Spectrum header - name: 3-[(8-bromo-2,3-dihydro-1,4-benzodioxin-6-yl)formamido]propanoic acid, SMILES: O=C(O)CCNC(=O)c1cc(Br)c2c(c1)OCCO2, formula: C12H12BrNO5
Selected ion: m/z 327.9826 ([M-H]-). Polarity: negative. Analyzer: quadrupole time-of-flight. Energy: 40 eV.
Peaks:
S (30-100%): 78.9191. M (5-30%): 93.0344 255.9605. W (0-5%): 196.0433.
CCS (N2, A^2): 172.3
